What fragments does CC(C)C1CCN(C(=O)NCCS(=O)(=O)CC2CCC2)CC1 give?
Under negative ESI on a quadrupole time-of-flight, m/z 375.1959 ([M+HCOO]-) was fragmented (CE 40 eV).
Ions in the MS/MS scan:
MZ	Height	annotation
63.962	5	O2S-
78.986	87	CH3O2S-
133.033	50	C5H9O2S-
147.048	100	C6H11O2S-
Ion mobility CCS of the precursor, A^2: 192.8
